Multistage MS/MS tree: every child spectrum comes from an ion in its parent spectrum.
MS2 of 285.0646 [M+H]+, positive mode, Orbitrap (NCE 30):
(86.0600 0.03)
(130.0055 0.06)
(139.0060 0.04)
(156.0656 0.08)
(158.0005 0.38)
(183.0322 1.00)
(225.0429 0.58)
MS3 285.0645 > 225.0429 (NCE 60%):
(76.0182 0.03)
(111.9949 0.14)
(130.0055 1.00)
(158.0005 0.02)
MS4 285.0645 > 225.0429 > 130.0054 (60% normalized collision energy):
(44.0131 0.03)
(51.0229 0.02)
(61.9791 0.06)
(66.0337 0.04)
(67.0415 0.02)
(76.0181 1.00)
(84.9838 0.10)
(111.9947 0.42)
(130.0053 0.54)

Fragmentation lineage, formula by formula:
C12H14ClN2O4+ -(C2H4O2)-> C10H10ClN2O2+
{"formula": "C12H13ClN2O4", "smiles": "O=C(O)CC1COCCN1C(=O)c1ccc(Cl)cn1"}
